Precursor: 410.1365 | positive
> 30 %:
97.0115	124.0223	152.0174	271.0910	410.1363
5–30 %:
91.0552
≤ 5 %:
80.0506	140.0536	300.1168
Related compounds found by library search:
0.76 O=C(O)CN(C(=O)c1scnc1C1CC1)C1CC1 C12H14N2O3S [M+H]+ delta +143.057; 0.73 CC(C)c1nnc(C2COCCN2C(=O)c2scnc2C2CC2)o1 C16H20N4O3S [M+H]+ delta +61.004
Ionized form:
[M+H]+
Neutral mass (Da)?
409.1283
Give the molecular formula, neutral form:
C22H23N3OS2
Annotate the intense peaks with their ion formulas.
271.0910 C15H15N2OS+; 152.0174 C7H6NOS+; 140.0536 C7H10NS+; 124.0223 C6H6NS+; 97.0115 C5H5S+; 91.0552 C7H7+
Seeing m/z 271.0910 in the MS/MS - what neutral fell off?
C7H9NS
What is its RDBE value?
13
Predicted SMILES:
c1ccccc1C(CNC(=O)c1scnc1C1CC1)N1CCc2sccc2C1
Instrument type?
Bruker timsTOF Pro 2
Collision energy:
stepped 20/40/60 eV
CCS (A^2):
198.7
